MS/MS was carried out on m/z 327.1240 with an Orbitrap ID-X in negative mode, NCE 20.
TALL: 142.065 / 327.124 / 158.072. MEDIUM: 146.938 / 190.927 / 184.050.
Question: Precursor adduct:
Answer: [M-H]-
Question: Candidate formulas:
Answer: C15H16F4N4 (+0.5 ppm), C10H14F2N10O (-2.2 ppm), C14H21ClN4O3 (+3.2 ppm), C20H16N4O (-3.5 ppm), C13H21N4O4P (+3.8 ppm); 26 CHNOPSFCl formulas within 5 ppm
Question: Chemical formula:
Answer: C20H16N4O
Question: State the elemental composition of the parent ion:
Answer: C20H15N4O-
Question: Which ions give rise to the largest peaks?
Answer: 184.050 C10H6N3O-, 158.072 C9H8N3-, 142.065 C10H8N-
Question: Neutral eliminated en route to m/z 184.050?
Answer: C10H9N
Question: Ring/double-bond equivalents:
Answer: 15
Question: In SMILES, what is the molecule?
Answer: c1c(NC(=O)c2cnn(-c3ccccn3)c2C)ccc2ccccc12
Question: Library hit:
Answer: 5-methyl-N-(2-naphthyl)-1-(2-pyridinyl)-1H-pyrazole-4-carboxamide
